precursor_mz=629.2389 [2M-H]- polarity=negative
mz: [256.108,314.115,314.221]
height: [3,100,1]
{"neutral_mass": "315.1219", "formula": "C16H17N3O4", "fragments": "314.115 C16H16N3O4-", "smiles": "Cc1c(C2CC2)n[nH]c1NC(=O)c1cccc(OCC(=O)O)c1", "instrument": "Bruker timsTOF Pro 2", "collision_energy": "20 eV", "ccs": "240.6"}
